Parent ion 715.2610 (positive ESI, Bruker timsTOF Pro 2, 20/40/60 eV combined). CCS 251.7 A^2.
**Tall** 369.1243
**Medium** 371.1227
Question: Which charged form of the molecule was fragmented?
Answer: [2M+Na]+
Question: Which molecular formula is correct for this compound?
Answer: C18H22N2O3S
